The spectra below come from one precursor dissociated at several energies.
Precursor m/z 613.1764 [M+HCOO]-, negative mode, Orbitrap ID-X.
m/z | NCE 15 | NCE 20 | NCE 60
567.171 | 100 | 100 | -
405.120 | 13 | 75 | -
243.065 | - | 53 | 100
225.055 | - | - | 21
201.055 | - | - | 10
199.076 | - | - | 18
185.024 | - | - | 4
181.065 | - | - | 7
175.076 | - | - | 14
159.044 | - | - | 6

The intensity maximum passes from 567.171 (C26H31O14-) at low energy to 243.065 (C14H11O4-) at high energy.
Q: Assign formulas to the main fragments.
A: 567.171 C26H31O14-; 405.120 C20H21O9-; 243.065 C14H11O4-; 225.055 C14H9O3-; 199.076 C13H11O2-
Q: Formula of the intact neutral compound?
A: C26H32O14
Q: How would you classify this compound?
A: Phenylpropanoids and polyketides > Stilbenes > Stilbene glycosides
Q: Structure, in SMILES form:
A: OCC1OC(Oc2cc(O)cc(C=Cc3ccc(OC4OC(CO)C(O)C(O)C4O)cc3O)c2)C(O)C(O)C1O
Q: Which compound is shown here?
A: Mulberroside A
